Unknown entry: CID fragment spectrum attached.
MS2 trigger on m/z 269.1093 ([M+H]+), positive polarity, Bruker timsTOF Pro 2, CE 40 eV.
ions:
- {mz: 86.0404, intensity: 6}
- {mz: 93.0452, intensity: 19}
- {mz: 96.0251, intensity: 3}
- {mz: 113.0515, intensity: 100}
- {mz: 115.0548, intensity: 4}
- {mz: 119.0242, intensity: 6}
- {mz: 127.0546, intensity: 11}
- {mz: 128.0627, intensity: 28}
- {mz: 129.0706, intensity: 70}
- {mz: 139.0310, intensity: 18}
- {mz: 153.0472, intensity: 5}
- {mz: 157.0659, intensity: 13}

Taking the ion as [M+H]+, the neutral mass is 269.1093 - 1.0073 = 268.1020 Da.
Within 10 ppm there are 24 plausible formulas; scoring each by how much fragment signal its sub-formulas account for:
C13H14F2N2O2 -1.2 ppm, 100%
C16H13FN2O +3.1 ppm, 100%
C6H11F3N8O +4.6 ppm, 92%
C9H10F2N8 +8.9 ppm, 92%
C13H17FN2OS -9.5 ppm, 100%
Both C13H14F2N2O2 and C16H13FN2O rationalize the MS/MS pattern to the same extent, and the correct formula is C16H13FN2O (+3.1 ppm, RDBE 11).
Fragments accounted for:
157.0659 C11H9O+, loss of C5H5FN2
153.0472 C7H6FN2O+, loss of C9H8
139.0310 C6H4FN2O+, loss of C10H10
127.0546 C10H7+, loss of C6H7FN2O
119.0242 C6H3N2O+, loss of C10H11F
115.0548 C9H7+, loss of C7H7FN2O
113.0515 C5H6FN2+, loss of C11H8O
96.0251 C5H3FN+, loss of C11H11NO
93.0452 C5H5N2+, loss of C11H9FO
Fragment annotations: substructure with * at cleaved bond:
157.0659 *C(=O)C1C2Cc3ccccc3C21
153.0472 *C(*)C(=O)Nc1ccc(F)nc1
139.0310 *C(=O)Nc1ccc(F)nc1
127.0546 *C1C2Cc3ccccc3C12
These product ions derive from O=C(Nc1ccc(F)nc1)C1C2Cc3ccccc3C21, molecular formula C16H13FN2O.
